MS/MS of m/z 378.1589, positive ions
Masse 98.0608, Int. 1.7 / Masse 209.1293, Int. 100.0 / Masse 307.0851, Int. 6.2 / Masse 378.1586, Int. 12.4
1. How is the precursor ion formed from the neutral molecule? [M+H]+
2. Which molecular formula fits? C19H24ClN3O3
3. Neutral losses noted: C4H9N (pyrrolidine) to 307.0851
4. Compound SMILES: Clc1ccc2c(c1)N(C(=O)C1CCCN(C(=O)N3CCCC3)C1)CCO2
5. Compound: 6-chloro-4-[1-(pyrrolidine-1-carbonyl)piperidine-3-carbonyl]-3,4-dihydro-2H-1,4-benzoxazine
6. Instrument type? Bruker timsTOF Pro 2
7. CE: 20 eV
8. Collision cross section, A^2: 189.8
